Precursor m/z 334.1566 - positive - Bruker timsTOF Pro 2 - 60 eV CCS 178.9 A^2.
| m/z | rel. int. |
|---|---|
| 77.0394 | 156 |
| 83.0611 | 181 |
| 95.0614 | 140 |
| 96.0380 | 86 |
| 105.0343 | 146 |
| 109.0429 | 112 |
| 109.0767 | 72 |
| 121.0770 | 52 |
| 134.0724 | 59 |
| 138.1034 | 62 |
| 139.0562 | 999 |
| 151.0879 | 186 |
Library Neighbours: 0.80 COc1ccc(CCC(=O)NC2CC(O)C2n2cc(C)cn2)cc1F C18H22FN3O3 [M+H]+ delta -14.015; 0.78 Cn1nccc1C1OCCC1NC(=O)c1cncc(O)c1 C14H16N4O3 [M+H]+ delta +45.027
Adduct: [M+H]+
Candidate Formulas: C10H20FN9OS (-0.7 ppm), C17H20FN3O3 (+1.4 ppm), C11H22F3N3O5 (-5.5 ppm), C17H23ClF3N (+6.6 ppm); 46 CHNOPSFCl formulas within 10 ppm
Formula: C17H20FN3O3
Diagnostic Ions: 109.0429 = fluorobenzyl
Smiles: COc1ccc(CC(=O)NC2CCOC2c2ccnn2C)cc1F
